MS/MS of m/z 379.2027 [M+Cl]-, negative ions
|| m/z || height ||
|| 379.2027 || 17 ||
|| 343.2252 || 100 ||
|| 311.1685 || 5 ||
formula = C18H28N6O
neutral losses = ClH (hydrogen chloride) to 343.2252
groups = amide, tertiary amine, pyrimidine
smiles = CCN(CC)CC(=O)NCC1CC(Nc2ncnc3cc(C)[nH]c23)C1
instrument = Orbitrap ID-X
collision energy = 20% (normalized)
